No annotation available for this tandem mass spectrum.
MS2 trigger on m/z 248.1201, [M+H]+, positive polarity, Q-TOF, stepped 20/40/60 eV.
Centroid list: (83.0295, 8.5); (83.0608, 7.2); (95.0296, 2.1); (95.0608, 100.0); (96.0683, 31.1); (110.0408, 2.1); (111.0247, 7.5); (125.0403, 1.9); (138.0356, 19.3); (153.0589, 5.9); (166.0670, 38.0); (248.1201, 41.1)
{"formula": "C13H14FN3O", "groups": "aniline nitrogen; benzene ring; pyrazole; aryl fluoride", "smiles": "Cn1nccc1CN1CCOc2ccc(F)cc21"}
